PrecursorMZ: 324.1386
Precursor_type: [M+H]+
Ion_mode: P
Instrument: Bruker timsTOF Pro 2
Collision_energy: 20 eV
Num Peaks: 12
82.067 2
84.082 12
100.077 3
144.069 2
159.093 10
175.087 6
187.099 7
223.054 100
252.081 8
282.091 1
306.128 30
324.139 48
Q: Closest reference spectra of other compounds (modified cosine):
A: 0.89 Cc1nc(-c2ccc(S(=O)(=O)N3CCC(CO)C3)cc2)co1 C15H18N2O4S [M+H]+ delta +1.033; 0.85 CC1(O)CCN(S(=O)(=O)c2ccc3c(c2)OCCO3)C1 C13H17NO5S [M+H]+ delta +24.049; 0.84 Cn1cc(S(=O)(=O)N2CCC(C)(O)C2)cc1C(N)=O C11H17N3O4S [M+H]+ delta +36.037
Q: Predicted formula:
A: C15H21N3O3S
Q: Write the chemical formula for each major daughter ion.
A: 306.128 C15H20N3O2S+; 252.081 C11H14N3O2S+; 223.054 C10H11N2O2S+; 159.093 C10H11N2+; 84.082 C5H10N+
Q: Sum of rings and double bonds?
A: 7
Q: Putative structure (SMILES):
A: CC(C)n1ncc2cc(S(=O)(=O)N3CCC(O)CC3)ccc21
